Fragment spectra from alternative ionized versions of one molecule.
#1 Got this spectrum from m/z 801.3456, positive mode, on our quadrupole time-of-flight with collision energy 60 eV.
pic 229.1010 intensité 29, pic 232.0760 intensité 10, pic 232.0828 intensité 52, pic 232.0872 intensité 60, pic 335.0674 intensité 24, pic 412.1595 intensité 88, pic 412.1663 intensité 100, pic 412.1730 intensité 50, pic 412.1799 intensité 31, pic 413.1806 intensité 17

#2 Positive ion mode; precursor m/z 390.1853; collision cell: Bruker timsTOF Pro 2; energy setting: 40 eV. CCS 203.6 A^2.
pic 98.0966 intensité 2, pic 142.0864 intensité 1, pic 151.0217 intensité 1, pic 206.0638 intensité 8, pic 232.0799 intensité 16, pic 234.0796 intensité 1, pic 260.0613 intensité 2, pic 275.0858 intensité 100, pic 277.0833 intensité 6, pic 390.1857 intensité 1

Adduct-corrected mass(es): 389.1782 from 801.3456 as [2M+Na]+; 389.1780 from 390.1853 as [M+H]+.
- Write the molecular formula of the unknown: C20H27N3O3S
- Identify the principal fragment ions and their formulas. from the [2M+Na]+ precursor, 412.1663 C20H27N3NaO3S+
- What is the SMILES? COc1ccc(-c2nc(C)c(C(C)NC(=O)N3CCC(C)(O)CC3)s2)cc1
